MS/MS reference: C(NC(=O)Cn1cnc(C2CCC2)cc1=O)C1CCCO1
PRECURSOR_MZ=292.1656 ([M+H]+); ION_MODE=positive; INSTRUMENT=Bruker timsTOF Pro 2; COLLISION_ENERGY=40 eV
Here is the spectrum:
over 30% | 123.056 [C6H7N2O+] 135.056 [C7H7N2O+] 151.088 [C8H11N2O+] 163.051 [C8H7N2O2+] 163.087 [C9H11N2O+] 191.082 [C10H11N2O2+]
5 to 30% | 84.082 [C5H10N+] 96.045 [C5H6NO+] 100.040 [C4H6NO2+] 107.050 [C7H7O+] 124.076 [C7H10NO+] 142.087 [C7H12NO2+]
